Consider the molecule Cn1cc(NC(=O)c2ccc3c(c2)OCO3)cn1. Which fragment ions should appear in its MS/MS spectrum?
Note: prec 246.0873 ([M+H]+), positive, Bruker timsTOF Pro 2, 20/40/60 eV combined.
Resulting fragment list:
strong (30-100%):
149.024, 246.088, 121.029
medium (5-30%):
65.039
weak (0-5%):
124.051, 96.056, 123.045
Collision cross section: 158.7
